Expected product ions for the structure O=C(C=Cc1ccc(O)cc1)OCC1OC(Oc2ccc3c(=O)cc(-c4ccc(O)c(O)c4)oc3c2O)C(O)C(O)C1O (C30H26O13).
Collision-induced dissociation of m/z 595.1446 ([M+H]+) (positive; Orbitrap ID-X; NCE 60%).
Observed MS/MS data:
ms2 = [
    (81.0334, 5),
    (91.0542, 15),
    (105.0336, 13),
    (119.0493, 45),
    (123.0077, 10),
    (129.0699, 6),
    (147.0442, 100),
    (151.0028, 6),
    (153.0183, 98),
    (157.0647, 7),
    (161.0235, 60),
    (167.0496, 6),
    (185.0600, 26),
    (213.0551, 24),
    (217.0500, 6),
    (231.0656, 49),
    (241.0499, 57),
    (259.0603, 9),
    (269.0449, 17),
    (287.0556, 97)
]
